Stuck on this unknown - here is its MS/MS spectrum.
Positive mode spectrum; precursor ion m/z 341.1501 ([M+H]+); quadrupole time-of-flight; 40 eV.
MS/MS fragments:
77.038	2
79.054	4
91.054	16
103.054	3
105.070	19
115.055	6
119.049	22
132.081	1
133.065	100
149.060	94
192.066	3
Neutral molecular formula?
C19H20N2O4
Give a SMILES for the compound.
O=C(NCCc1ccc2c(c1)OCO2)NC1c2ccccc2CC1O
